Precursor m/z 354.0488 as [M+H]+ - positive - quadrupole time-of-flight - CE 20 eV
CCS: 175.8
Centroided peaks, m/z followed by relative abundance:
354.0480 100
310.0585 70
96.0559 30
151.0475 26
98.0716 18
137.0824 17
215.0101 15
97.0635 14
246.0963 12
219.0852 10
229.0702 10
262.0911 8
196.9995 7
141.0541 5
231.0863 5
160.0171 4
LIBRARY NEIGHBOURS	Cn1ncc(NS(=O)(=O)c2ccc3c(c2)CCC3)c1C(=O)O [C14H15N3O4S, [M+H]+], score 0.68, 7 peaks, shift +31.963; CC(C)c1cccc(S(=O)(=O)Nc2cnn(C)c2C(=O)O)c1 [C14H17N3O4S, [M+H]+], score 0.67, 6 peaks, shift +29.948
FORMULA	C10H10F3N5O4S
RDBE	7
SMILES	n1(CC(F)(F)F)cc(S(=O)(=O)Nc2cnn(C)c2C(=O)O)cn1
